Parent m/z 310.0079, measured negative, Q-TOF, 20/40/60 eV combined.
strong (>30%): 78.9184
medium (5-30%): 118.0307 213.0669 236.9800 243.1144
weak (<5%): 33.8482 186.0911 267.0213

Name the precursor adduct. [M-H]-. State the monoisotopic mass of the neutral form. 311.0157. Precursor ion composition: C13H13BrNO3-. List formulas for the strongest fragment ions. 236.9800 C10H8BrNO-; 186.0911 C12H12NO-; 118.0307 C7H4NO-; 78.9184 Br-. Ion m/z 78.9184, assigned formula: Br-. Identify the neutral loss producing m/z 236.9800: C3H5O2. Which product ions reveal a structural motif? 78.9184 = bromide. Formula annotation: C13H14BrNO3. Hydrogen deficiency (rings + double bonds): 7. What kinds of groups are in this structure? carboxylic acid; amide; benzene ring; aryl bromide. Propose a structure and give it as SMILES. CC(C(=O)O)C(=O)NC1(c2ccc(Br)cc2)CC1.
